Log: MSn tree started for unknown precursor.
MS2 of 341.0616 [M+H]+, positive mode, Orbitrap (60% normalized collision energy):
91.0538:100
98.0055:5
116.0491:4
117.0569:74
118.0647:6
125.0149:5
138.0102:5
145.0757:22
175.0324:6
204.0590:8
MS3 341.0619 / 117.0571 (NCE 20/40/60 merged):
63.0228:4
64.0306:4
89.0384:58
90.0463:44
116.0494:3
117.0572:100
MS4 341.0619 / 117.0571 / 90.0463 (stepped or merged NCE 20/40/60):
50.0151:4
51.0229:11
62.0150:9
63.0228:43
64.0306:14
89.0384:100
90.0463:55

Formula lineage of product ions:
C17H14ClN4S+, minus C9H7ClN3S gives C8H7N+, minus CHN gives C7H6+
Q: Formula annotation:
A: C17H13ClN4S
Q: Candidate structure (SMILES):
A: Clc1ccc(C2=CSc3nnc(Cc4ccccc4)n3N2)cc1
